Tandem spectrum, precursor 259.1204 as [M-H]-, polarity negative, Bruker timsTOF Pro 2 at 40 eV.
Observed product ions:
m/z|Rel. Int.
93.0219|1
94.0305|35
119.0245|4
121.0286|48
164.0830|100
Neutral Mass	260.1273
Precursor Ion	C13H15N4O2-
Fragments	164.0830 C8H10N3O-, 119.0245 C6H3N2O-, 94.0305 C5H4NO-
Formula	C13H16N4O2
Smiles	CCCCc1cc(NC(=O)c2cncc(O)c2)[nH]n1
